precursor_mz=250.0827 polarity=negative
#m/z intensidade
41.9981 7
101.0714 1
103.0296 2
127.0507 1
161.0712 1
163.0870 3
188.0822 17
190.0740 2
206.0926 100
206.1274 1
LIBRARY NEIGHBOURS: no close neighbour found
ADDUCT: [M-H]-
NEUTRAL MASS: 251.0906
CANDIDATE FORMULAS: C9H15F2N3OS (-1.6 ppm), C11H13N3O4 (-2.5 ppm), C6H13F4N3O3 (+2.7 ppm), C11H16ClF2NO (+4.5 ppm); 7 CHNOPSFCl formulas within 5 ppm
FORMULA: C11H13N3O4
SMILES: CC(C)(NC(=O)c1ccc(C(=O)O)cn1)C(N)=O
INSTRUMENT: Orbitrap ID-X
COLLISION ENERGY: NCE 30%
